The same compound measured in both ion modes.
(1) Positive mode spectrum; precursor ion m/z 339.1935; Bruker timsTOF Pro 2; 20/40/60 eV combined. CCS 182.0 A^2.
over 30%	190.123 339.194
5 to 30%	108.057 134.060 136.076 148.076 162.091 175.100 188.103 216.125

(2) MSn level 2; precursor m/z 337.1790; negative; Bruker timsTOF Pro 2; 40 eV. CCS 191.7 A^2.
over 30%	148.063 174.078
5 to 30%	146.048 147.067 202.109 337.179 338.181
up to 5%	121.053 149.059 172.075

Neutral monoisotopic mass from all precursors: 338.1862 from 339.1935 as [M+H]+; 338.1863 from 337.1790 as [M-H]-.
FORMULA: C18H22N6O
FRAGMENTS: from the [M+H]+ precursor, 190.123 C12H16NO+; 175.100 C9H11N4+; 162.091 C10H12NO+; 136.076 C8H10NO+; 134.060 C8H8NO+
SMILES: COc1cccc(N2CCC(Nc3ncnc4c3cnn4C)CC2)c1
